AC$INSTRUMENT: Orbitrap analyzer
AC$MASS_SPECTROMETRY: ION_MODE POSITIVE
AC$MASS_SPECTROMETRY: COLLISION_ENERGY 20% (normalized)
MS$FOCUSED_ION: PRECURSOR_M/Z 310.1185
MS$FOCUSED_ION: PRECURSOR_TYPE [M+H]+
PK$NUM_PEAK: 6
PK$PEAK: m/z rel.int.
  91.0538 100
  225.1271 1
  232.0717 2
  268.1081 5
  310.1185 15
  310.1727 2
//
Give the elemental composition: C17H15N3O3. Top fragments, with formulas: 268.1081 C15H14N3O2+; 91.0538 C7H7+. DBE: 12. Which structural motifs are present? lactam; benzene ring; furan. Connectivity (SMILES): O=C1CC(c2noc(-c3ccco3)n2)CN1Cc1ccccc1.
